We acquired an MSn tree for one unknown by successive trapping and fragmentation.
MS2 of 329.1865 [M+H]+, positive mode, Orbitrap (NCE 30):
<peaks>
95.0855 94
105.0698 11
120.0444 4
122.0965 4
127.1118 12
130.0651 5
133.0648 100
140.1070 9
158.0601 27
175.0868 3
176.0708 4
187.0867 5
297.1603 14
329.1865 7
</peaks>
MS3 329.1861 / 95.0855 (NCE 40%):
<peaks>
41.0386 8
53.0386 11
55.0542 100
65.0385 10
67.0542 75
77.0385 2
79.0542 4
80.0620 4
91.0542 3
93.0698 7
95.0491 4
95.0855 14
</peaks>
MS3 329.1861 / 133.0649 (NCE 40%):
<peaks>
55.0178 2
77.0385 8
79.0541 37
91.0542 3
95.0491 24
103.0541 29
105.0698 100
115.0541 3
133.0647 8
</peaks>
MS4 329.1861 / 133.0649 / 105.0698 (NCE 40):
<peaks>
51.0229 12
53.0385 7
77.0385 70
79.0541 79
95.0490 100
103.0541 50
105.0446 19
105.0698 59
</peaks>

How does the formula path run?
C19H25N2O3+, minus C12H14N2O3 gives C7H11+
C19H25N2O3+, minus C10H16N2O2 gives C9H9O+, minus CO gives C8H9+
FORMULA	C19H24N2O3
SMILES	COCCC1(c2nc(C3CCOc4ccccc43)no2)CCCC1
